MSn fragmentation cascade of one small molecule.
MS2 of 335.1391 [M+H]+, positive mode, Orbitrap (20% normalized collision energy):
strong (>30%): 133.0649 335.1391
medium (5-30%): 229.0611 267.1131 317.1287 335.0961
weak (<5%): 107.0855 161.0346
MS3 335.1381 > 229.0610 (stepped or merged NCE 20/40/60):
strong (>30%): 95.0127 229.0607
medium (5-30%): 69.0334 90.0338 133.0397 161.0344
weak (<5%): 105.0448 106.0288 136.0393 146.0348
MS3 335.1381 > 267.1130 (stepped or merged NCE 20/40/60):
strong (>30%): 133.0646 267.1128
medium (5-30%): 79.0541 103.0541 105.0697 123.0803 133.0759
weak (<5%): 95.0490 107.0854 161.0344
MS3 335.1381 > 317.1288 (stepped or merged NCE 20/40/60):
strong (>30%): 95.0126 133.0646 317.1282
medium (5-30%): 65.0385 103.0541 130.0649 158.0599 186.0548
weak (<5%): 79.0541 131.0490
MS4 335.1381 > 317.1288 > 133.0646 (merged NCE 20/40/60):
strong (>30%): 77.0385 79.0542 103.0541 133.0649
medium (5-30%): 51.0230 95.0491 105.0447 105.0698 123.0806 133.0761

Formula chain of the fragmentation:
C20H19N2O3+ -(C8H10)-> C12H9N2O3+
C20H19N2O3+ -(C4H4O)-> C16H15N2O2+
C20H19N2O3+ -(H2O)-> C20H17N2O2+ -(C11H8N2O)-> C9H9O+
Top-ranked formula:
C20H18N2O3
Give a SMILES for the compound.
CCc1ccc(C(=O)Nc2cccc(NC(=O)c3ccco3)c2)cc1
